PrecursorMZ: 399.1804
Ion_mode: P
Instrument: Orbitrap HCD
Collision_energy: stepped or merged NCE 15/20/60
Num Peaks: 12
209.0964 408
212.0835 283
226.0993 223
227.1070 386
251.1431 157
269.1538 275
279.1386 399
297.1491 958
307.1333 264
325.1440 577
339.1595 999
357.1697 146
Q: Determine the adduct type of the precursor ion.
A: [M+H-H2O]+
Q: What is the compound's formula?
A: C23H28O7
Q: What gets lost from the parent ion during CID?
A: C2H4O2 (acetic acid) to 339.1595
Q: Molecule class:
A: Lipids and lipid-like molecules > Steroids and steroid derivatives
Q: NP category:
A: Terpenoids > Diterpenoids > Abeoabietane diterpenoids
Q: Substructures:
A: ester; ketone; phenol; alcohol; methoxy; benzene ring
Q: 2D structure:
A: CC(C)c1cc(O)c2c(c1)C(O)C(OC(C)=O)C1C(C)(C(=O)OC)C(=O)C=CC21C
